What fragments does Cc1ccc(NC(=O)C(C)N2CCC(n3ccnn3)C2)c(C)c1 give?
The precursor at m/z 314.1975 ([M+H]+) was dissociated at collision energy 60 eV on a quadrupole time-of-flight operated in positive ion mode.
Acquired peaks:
strong (>30%): 96.0817 132.0815 133.0888
medium (5-30%): 105.0709 148.1125 91.0552 118.0662 77.0393 120.0814 144.0817 94.0658 80.0509 158.0977 117.0584 82.0659 146.0612 79.0553 103.0548 116.0627 115.0549
Collision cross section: 178.8
